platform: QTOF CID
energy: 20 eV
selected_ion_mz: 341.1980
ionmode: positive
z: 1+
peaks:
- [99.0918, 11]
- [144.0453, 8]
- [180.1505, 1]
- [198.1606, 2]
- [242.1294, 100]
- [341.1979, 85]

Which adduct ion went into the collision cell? [M+H]+
Exact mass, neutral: 340.1899
Possible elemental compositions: C11H26ClFN8O (+1.5 ppm), C10H26FN8O2P (+2.0 ppm), C19H24N4O2 (+2.3 ppm), C12H21FN10O (+6.9 ppm); 37 CHNOPSFCl formulas within 10 ppm
Formula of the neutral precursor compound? C19H24N4O2
What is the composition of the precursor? C19H25N4O2+
Can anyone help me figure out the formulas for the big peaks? 242.1294 C14H16N3O+; 144.0453 C9H6NO+; 99.0918 C5H11N2+
Functional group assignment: amide, tertiary amine, benzene ring, indole, piperazine
What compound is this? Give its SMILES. O=C(CCN1CCN(C(=O)c2cccc3cc[nH]c23)CC1)NC1CC1
